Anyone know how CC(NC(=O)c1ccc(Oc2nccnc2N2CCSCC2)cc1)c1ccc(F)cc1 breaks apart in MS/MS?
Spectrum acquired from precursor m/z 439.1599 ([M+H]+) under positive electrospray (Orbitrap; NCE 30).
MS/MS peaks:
LOW ABUNDANCE (<5%): m/z 87.026 103.054 257.103
LESS ABUNDANT (5-30%): m/z 289.075 300.080
ABUNDANT (>30%): m/z 123.060 317.107
